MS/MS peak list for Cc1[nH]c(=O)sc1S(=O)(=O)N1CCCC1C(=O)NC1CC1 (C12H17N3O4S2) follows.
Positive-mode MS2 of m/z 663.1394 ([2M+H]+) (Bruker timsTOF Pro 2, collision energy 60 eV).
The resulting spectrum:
70.067 32 C4H8N+
114.002 22 C4H4NOS+
123.093 7 C7H11N2+
155.119 100 C8H15N2O+
177.964 15 C4H4NO3S2+
183.058 6
247.021 32 C8H11N2O3S2+
Ion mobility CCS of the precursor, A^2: 232.6
